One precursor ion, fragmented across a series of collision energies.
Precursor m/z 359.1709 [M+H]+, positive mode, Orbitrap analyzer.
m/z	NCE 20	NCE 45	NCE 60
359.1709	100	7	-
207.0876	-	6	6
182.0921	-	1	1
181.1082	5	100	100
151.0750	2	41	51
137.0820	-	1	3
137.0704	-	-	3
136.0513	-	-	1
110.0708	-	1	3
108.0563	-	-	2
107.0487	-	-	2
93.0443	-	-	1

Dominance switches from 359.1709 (C18H23N4O4+) to 181.1082 (C8H13N4O+) across the collision energy range.
FORMULA: C18H22N4O4
SMILES: COc1ccc(CC(=O)Nc2cc(N3CCOCC3)ncn2)cc1OC
